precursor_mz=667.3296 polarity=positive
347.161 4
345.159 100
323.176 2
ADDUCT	[2M+Na]+
NEUTRAL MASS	322.1693
FORMULA	C17H23FN2O3
INSTRUMENT	Bruker timsTOF Pro 2
COLLISION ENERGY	40 eV
CCS	246.7
